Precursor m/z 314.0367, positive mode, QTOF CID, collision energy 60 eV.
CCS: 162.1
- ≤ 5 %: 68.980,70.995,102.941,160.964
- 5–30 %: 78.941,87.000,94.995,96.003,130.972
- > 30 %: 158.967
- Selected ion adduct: [M+H]+
- Precursor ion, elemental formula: C12H13ClN3O3S+
- Molecular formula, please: C12H12ClN3O3S
- Connectivity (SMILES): Cc1csc(C(=O)N2CCOCC2c2ncon2)c1Cl
